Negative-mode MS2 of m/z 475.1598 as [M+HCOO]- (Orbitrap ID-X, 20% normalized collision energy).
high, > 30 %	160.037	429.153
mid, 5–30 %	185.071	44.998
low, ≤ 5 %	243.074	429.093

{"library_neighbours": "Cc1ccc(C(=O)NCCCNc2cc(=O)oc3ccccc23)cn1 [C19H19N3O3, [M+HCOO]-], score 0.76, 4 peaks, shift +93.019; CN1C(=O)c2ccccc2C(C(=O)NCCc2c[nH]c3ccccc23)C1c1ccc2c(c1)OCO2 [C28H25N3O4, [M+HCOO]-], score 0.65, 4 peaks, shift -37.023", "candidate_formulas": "C22H21F3N4O2 (-0.1 ppm), C17H35O6PS2 (+0.8 ppm), C13H28Cl2N8O4 (+1.3 ppm), C20H26N6OS2 (+1.5 ppm); 95 CHNOPSFCl formulas within 5 ppm", "formula": "C22H21F3N4O2", "smiles": "Cc1ccc(-c2ccc(=O)n(CCCNC(=O)Nc3cccc(C(F)(F)F)c3)n2)cc1"}
